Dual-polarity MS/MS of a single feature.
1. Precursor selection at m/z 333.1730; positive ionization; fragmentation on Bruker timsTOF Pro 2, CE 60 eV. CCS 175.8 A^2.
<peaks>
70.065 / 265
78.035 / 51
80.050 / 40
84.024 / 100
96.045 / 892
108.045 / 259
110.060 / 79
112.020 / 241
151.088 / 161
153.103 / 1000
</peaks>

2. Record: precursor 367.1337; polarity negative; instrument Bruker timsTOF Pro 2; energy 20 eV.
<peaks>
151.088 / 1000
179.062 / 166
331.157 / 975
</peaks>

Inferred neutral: 332.1657 from 333.1730 as [M+H]+; 332.1643 from 367.1337 as [M+Cl]-
Which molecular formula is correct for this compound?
C17H21FN4O2
Which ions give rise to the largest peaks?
from the [M+H]+ precursor, 112.020 C5H3FNO+, 110.060 C6H8NO+, 96.045 C5H6NO+, 84.024 C4H3FN+, 70.065 C4H8N+
Candidate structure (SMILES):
CN(C)Cc1cc(OC2CCN(C(=O)c3cc(F)c[nH]3)C2)ccn1
